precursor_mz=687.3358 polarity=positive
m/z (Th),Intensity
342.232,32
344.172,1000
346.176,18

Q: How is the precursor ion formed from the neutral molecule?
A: [2M+H]+
Q: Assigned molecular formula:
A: C17H21N5O3
Q: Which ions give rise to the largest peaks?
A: 344.172 C17H22N5O3+
Q: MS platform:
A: Bruker timsTOF Pro 2
Q: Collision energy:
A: 20 eV
Q: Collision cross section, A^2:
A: 246.4
